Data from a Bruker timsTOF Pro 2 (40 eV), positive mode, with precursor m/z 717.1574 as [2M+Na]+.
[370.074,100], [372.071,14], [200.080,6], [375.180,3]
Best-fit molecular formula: C17H15ClFN3O2. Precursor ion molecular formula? C34H30Cl2F2N6NaO4+. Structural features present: amide; nitrile; benzene ring; pyridine; aryl fluoride; aryl chloride. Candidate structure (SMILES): N#CCCCOc1cccnc1NC(=O)Cc1c(F)cccc1Cl.
